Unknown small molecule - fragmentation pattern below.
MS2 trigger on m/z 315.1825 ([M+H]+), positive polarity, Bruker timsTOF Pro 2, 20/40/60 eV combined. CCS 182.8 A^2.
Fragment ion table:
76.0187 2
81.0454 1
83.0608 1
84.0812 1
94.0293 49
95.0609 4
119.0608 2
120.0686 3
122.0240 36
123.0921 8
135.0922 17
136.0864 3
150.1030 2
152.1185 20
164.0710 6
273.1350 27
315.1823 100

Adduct [M+H]+ -> M = 315.1825 - 1.0073 = 314.1752 Da
Filtering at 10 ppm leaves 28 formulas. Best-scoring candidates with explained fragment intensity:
C14H23FN4O3 -0.6 ppm, 84%
C17H22N4O2 +3.0 ppm, 99%
C14H26N4O2S -7.7 ppm, 84%
Chosen: C17H22N4O2. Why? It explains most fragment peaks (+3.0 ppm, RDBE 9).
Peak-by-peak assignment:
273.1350 C14H17N4O2+, loss of propene (C3H6)
164.0710 C9H10NO2+, loss of C8H13N3
152.1185 C8H14N3+, loss of C9H9NO2
135.0922 C8H11N2+, loss of C9H12N2O2
123.0921 C7H11N2+, loss of C10H12N2O2
122.0240 C6H4NO2+, loss of C11H19N3
95.0609 C5H7N2+, loss of C12H16N2O2
94.0293 C5H4NO+, loss of C12H19N3O
Pieces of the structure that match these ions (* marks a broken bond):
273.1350 *Oc1cncc(C(=O)N2CCCC(c3ncc[nH]3)C2)c1
164.0710 *C(=O)c1cncc(OC(C)C)c1
152.1185 *N1CCCC(c2ncc[nH]2)C1
135.0922 *CCCC(C*)c1ncc[nH]1
The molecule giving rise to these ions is CC(C)Oc1cncc(C(=O)N2CCCC(c3ncc[nH]3)C2)c1 (C17H22N4O2).
